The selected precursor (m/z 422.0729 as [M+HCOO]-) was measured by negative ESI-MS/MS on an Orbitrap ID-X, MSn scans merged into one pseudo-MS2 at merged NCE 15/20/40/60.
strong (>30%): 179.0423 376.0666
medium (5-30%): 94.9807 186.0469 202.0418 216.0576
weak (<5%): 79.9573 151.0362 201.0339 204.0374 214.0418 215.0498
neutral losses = CH2O2 (formic acid from the adduct) to 376.0666
formula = C18H14ClF2N3O2
smiles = O=C(NCC(O)c1cccc(Cl)c1)c1cn[nH]c1-c1c(F)cccc1F
